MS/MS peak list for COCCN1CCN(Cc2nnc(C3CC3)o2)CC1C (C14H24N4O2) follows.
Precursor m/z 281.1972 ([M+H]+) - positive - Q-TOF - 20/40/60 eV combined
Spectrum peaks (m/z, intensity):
strong (>30%): 111.0920 171.1498
medium (5-30%): 112.0997 156.1262 281.1976
weak (<5%): 70.0657 82.0657 84.0813 97.0767 128.1072
CCS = 167.1
